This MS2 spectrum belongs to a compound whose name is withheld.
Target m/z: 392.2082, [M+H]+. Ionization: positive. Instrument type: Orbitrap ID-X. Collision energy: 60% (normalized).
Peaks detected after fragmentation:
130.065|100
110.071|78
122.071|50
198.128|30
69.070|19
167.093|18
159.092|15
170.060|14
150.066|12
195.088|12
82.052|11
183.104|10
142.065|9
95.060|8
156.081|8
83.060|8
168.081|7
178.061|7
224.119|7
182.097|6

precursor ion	C22H26N5O2+
fragments	198.128 C14H16N+, 170.060 C11H8NO+, 167.093 C7H11N4O+, 159.092 C10H11N2+, 130.065 C9H8N+, 122.071 C6H8N3+, 110.071 C5H8N3+, 69.070 C5H9+
diagnostic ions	110.071 = histidine immonium
formula	C22H25N5O2
rdbe	13
groups	lactam, aniline nitrogen, benzene ring, piperazine, pyrrolidine, imidazole
smiles	C=CC(C)(C)C12CC3C(=O)NC(Cc4cnc[nH]4)C(=O)N3C1Nc1ccccc12
name	3,12-Dihydroroquefortine
